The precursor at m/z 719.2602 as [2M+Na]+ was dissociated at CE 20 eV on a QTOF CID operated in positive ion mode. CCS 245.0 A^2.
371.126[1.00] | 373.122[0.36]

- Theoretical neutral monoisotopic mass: 348.1353
- So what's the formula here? C17H21ClN4O2
- Which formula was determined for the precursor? C34H42Cl2N8NaO4+
